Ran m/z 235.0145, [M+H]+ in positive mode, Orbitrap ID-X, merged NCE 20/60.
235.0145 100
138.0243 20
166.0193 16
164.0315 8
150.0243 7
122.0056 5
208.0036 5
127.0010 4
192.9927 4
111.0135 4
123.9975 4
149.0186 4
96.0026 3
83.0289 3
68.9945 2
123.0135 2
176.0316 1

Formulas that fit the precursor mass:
C7H7ClF4O2 (+0.7 ppm), C8H5F3N2OS (-1.0 ppm), C7H8Cl2N4O (-1.3 ppm), C5H12ClFN2OS2 (+3.7 ppm), C10H9ClF2S (-4.0 ppm); 13 CHNOPSFCl formulas within 5 ppm
Molecular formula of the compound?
C8H5F3N2OS
Compound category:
Organoheterocyclic compounds > Benzothiazoles
Predicted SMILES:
Nc1nc2ccc(OC(F)(F)F)cc2s1
What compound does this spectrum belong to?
riluzole
